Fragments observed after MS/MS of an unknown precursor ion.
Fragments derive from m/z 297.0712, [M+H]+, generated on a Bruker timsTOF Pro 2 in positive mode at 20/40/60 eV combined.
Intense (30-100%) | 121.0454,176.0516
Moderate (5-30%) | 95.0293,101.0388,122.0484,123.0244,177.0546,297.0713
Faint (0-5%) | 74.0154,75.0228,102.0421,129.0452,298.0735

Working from [M+H]+: M = 297.0712 - 1.0073 = 296.0639 Da.
Formula: C13H13FN2O3S, +2.8 ppm, RDBE 8 (one of 60 candidates at 10 ppm).
Main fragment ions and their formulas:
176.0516 C10H7FNO+, loss of C3H7NO2S
95.0293 C6H4F+, loss of C7H10N2O3S
Structure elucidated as O=S1(=O)CCCN1Cc1ncc(-c2cccc(F)c2)o1; its formula is C13H13FN2O3S.
